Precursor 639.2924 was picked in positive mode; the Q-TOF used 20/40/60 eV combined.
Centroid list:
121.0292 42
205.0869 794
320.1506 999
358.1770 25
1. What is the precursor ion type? [2M+H]+
2. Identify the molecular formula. C17H21NO5
3. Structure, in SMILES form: O=C(O)C1CCCN1C(=O)c1cccc(OCC2CCCO2)c1
